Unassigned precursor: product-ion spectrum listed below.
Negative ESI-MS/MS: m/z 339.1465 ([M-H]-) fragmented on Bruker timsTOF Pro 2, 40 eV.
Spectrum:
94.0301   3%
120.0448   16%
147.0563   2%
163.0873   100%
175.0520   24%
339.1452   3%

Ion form [M-H]-; neutral M computed as 339.1465 + 1.0073 = 340.1538.
For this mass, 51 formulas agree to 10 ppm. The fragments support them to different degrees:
C18H20N4O3 +0.7 ppm, 100%
C11H20N10OS -1.3 ppm, 100%
C15H21FN4O4 -2.7 ppm, 100%
Candidate C18H20N4O3 preferred (+0.7 ppm, RDBE 11); candidates such as C11H20N10OS achieve the same coverage only with more heteroatom kinds.
Candidate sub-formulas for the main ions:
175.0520 C9H7N2O2-, loss of C9H12N2O
163.0873 C9H11N2O-, loss of C9H8N2O2
120.0448 C7H6NO-, loss of C11H13N3O2
Which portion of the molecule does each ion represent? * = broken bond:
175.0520 *C(=O)NCc1ccc(C(N)=O)cc1
163.0873 *c1cncc(N2CCOCC2)c1
120.0448 *c1ccc(C(N)=O)cc1
Answer: N-[(4-carbamoylphenyl)methyl]-5-(morpholin-4-yl)pyridine-3-carboxamide; C18H20N4O3; NC(=O)c1ccc(CNC(=O)c2cncc(N3CCOCC3)c2)cc1
